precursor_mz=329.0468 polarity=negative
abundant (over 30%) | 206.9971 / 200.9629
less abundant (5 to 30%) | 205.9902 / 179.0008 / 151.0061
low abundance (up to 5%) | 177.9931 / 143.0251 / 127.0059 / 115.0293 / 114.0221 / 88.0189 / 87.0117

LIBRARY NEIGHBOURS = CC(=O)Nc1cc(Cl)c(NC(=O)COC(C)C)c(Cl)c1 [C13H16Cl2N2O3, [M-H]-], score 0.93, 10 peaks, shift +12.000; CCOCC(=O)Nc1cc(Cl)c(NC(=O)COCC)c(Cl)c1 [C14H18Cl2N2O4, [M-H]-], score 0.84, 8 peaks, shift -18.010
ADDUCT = [M-H]-
FORMULA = C14H16Cl2N2O3
PRECURSOR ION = C14H15Cl2N2O3-
FRAGMENTS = 206.9971 C9H4ClN2O2-, 200.9629 C7H3Cl2N2O-, 179.0008 C8H4ClN2O-
SMILES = c1(Cl)cc(NC(C)=O)cc(Cl)c1NC(=O)COCC1CC1
INSTRUMENT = Bruker timsTOF Pro 2
COLLISION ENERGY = 60 eV
CCS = 176.4
